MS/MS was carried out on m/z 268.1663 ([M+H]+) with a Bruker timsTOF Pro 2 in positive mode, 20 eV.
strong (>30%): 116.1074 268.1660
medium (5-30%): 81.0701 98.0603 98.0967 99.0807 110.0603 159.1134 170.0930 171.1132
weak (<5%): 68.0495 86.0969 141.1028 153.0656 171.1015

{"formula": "C13H21N3O3", "smiles": "Cc1noc(C)c1CNC(=O)NC1CCOC1(C)C"}
